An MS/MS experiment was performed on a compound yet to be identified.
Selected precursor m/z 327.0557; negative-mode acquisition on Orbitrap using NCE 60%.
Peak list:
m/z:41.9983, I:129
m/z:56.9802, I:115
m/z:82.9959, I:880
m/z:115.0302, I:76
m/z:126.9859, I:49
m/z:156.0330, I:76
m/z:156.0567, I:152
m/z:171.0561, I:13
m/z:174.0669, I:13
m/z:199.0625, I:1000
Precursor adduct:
[M-H]-
Enter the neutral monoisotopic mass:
328.0630
Which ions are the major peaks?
199.0625 C10H7N4O-, 156.0567 C9H6N3-, 82.9959 C4H3S-
Fragment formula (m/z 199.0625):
C10H7N4O-
Which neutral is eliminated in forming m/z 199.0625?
C5H4O2S
Are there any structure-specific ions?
41.9983 = cyanate
Proposed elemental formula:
C15H12N4O3S
Proposed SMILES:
Cc1nc(-c2cccc(NC(=O)c3ccc(C(=O)O)s3)c2)n[nH]1
